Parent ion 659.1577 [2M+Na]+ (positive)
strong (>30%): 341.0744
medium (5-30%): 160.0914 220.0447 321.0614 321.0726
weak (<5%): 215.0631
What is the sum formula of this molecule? C13H16F2N2O3S. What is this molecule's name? 2-[1-(2-difluoromethanesulfonylphenyl)pyrrolidin-3-yl]acetamide. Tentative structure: NC(=O)CC1CCN(c2ccccc2S(=O)(=O)C(F)F)C1. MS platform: Bruker timsTOF Pro 2. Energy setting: 60 eV. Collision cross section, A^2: 228.2.
